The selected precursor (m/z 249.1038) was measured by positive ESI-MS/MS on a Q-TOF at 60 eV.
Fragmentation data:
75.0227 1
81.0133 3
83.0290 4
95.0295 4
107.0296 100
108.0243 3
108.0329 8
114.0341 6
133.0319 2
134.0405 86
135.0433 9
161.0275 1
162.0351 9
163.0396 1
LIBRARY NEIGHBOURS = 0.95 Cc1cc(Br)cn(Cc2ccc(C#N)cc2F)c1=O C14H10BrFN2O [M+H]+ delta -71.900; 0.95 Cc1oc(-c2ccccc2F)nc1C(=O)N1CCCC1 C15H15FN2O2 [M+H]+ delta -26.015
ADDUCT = [M+H]+
FORMULA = C13H13FN2O2
NAME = 2-(2-fluorophenyl)-N,N,5-trimethyl-1,3-oxazole-4-carboxamide
SMILES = Cc1oc(-c2ccccc2F)nc1C(=O)N(C)C
